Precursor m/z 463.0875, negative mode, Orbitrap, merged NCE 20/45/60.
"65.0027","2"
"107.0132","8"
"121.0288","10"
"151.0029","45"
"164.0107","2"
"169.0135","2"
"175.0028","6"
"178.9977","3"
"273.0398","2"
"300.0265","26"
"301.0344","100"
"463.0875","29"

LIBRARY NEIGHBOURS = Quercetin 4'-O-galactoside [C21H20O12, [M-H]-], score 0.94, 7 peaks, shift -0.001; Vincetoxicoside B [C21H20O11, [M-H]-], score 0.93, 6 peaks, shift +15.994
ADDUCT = [M-H]-
NEUTRAL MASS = 464.0955
CANDIDATE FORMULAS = C24H18F2N4S2 (+1.5 ppm), C21H20O12 (-1.5 ppm), C21H22ClF4O3P (+3.6 ppm), C11H20F3N8O5PS (-4.2 ppm); 208 CHNOPSFCl formulas within 5 ppm
FORMULA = C21H20O12
FRAGMENTS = 301.0344 C15H9O7-, 300.0265 C15H8O7-, 151.0029 C7H3O4-
DIAGNOSTIC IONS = 151.0029 = flavonoid A-ring RDA ion (1,3A-)
NP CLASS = Shikimates and Phenylpropanoids > Flavonoids > Flavonols
NAME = Quercimeritrin
SMILES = O=c1c(O)c(-c2ccc(O)c(O)c2)oc2cc(OC3OC(CO)C(O)C(O)C3O)cc(O)c12
REPORTED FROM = Salix purpurea, Salix pentandroides, among others
